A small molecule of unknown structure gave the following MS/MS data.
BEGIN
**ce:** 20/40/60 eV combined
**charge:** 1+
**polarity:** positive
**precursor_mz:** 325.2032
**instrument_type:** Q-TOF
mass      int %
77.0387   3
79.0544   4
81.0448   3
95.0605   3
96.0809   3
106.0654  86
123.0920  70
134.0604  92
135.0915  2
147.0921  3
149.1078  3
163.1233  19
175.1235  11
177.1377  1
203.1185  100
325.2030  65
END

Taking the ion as [M+H]+, the neutral mass is 325.2032 - 1.0073 = 324.1959 Da.
23 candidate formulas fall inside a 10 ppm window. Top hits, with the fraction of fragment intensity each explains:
C16H25FN4O2 -0.7 ppm, 99%
C17H29N2O2P -2.3 ppm, 99%
C19H24N4O +2.8 ppm, 99%
C18H29ClN2O -2.8 ppm, 74%
C16H28N4OS -7.6 ppm, 99%
Coverage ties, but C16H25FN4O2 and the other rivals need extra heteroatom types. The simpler C19H24N4O is right (+2.8 ppm; RDBE 10).
Fragment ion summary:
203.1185 C12H15N2O+, loss of C7H10N2
163.1233 C10H15N2+, loss of C9H10N2O
134.0604 C8H8NO+, loss of C11H17N3
123.0920 C7H11N2+, loss of C12H14N2O
106.0654 C7H8N+, loss of C12H17N3O
Which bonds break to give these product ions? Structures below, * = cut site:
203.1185 *C1CCCN1Cc1ccc(C(N)=O)cc1
163.1233 *CCC(*)c1nc2c([nH]1)CCCC2
134.0604 *Cc1ccc(C(N)=O)cc1
123.0920 *c1nc2c([nH]1)CCCC2
The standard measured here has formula C19H24N4O and structure NC(=O)c1ccc(CN2CCCC2c2nc3c([nH]2)CCCC3)cc1.
